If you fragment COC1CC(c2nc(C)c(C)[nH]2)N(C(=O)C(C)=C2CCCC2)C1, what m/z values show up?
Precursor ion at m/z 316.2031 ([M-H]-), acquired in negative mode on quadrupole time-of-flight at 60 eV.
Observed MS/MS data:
major, >30%	135.0932 [C8H11N2-]
moderate, 5-30%	133.0774 [C8H9N2-]	133.0852
minor, <5%	120.0694 [C7H8N2-]	130.0530 [C8H6N2-]	143.0607 [C9H7N2-]
Ion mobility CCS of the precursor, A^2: 178.7
